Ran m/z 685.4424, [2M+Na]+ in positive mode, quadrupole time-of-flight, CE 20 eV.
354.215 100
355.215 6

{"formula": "C19H29N3O2"}
